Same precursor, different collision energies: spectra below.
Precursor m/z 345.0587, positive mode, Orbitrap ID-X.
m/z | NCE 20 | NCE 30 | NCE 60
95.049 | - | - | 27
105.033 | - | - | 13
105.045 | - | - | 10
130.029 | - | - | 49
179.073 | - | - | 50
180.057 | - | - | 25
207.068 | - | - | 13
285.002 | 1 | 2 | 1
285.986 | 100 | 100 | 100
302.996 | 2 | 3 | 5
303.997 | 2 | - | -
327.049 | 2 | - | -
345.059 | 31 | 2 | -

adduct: [M+H]+
formula: C17H17BrN2O
smiles: CCCN1C(=O)c2ccccc2NC1c1ccc(Br)cc1
